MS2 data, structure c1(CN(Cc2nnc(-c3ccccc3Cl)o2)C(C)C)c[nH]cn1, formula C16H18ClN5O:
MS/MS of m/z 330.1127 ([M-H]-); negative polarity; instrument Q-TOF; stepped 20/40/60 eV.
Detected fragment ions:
[
92.027   4
105.037   3
107.051   3
108.055   3 C5H6N3-
131.049   2
132.054   5 C7H6N3-
148.087   16
154.008   61
163.097   4
179.002   46
223.064   65
330.112   100
]
CCS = 179.8
